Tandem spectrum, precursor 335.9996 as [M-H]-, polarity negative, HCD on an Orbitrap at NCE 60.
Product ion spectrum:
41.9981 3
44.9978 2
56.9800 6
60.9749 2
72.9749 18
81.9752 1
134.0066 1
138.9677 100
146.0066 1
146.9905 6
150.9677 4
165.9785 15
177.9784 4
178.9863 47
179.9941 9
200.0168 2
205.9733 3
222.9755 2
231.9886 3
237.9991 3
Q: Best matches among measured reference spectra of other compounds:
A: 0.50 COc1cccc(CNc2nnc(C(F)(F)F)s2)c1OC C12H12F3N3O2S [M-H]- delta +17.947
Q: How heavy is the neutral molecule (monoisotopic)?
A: 337.0079
Q: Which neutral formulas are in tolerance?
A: C13H6F2N3O4P (+1.4 ppm), C11H10Cl2F5NO (+2.7 ppm), C14H11NO5S2 (-2.9 ppm), C12H2F3N5O4 (+2.9 ppm); 49 CHNOPSFCl formulas within 5 ppm
Q: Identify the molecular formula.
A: C14H11NO5S2
Q: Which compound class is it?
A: Bi- and oligothiophenes
Q: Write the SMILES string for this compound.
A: C(=CC(=O)O)C(=O)Nc1cc(-c2cccs2)sc1C(=O)OC
